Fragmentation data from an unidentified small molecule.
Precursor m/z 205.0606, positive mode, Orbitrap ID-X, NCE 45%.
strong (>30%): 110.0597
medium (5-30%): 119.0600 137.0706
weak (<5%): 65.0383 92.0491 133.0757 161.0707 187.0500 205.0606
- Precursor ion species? [M+H]+
- Mass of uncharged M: 204.0535
- Precursor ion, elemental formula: C10H9N2O3+
- Main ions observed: 119.0600 C7H7N2+
- Proposed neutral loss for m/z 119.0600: C3H2O3
- Elemental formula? C10H8N2O3
- Calc. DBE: 8
- Annotated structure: Cc1cccn2c(=O)c(C(=O)O)cnc12
- What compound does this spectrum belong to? 9-METHYL-4-OXO-4H-PYRIDO[1,2-A]PYRIMIDINE-3-CARBOXYLIC ACID
